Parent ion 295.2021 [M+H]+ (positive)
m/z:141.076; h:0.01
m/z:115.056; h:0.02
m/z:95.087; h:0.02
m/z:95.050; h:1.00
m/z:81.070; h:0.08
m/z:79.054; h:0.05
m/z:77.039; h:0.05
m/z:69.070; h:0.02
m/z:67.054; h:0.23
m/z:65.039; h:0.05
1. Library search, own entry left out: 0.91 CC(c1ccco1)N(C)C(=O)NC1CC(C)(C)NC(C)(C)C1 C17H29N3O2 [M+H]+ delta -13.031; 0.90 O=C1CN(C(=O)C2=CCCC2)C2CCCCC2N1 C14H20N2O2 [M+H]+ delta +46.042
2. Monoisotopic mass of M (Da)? 294.1943
3. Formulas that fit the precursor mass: C16H26N2O3 (+1.6 ppm), C15H31ClO3 (-4.6 ppm), C16H29ClF2 (+7.6 ppm), C13H30N2O3S (-9.8 ppm), C14H25F3N2O (+9.9 ppm); 14 CHNOPSFCl formulas within 10 ppm
4. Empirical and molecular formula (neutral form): C16H26N2O3
5. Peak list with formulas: 95.050 C6H7O+; 81.070 C6H9+; 67.054 C5H7+
6. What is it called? 3-{[(2S,3R)-2-tert-butyloxolan-3-yl]methyl}-1-[1-(furan-2-yl)ethyl]urea
7. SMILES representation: C(=O)(NCC1CCOC1C(C)(C)C)NC(C)c1ccco1
8. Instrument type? Bruker timsTOF Pro 2
9. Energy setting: 60 eV
10. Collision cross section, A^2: 169.3
